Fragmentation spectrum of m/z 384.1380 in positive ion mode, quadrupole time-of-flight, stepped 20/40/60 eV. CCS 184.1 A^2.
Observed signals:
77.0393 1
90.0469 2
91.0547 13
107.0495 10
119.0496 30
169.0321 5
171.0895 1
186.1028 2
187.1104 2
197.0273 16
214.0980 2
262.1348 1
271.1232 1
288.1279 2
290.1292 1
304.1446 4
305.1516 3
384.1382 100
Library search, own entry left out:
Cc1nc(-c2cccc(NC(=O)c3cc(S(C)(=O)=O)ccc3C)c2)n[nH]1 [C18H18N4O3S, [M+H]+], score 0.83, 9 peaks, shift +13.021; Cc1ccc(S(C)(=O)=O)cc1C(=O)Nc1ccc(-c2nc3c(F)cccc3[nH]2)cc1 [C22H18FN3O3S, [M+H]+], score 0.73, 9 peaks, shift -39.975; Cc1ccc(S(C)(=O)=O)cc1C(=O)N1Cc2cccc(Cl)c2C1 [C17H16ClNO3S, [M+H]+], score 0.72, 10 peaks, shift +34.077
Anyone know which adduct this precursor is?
[M+H]+
Deduce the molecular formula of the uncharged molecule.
C20H21N3O3S
What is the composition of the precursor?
C20H22N3O3S+
What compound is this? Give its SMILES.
Cc1cc(C)n(-c2cccc(NC(=O)c3cc(S(C)(=O)=O)ccc3C)c2)n1
Substance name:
N-[3-(3,5-dimethyl-1H-pyrazol-1-yl)phenyl]-5-methanesulfonyl-2-methylbenzamide
